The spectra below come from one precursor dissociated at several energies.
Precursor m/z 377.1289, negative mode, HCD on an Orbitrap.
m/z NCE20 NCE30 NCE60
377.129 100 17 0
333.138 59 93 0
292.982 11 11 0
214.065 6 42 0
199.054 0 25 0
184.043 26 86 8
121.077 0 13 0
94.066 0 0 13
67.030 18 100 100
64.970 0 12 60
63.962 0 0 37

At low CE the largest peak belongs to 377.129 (C17H21N4O4S-); by high CE, 67.030 (C3H3N2-) is largest.
Adduct: [M-H]-
Fragments: 333.138 C16H21N4O2S-, 214.065 C8H12N3O2S-, 199.054 C8H11N2O2S-, 184.043 C8H10NO2S-, 121.077 C7H9N2-, 67.030 C3H3N2-, 64.970 HO2S-, 63.962 O2S-
Formula: C17H22N4O4S
Smiles: CN(C)c1cccc(S(=O)(=O)N2CCCC(n3cc(C(=O)O)cn3)C2)c1
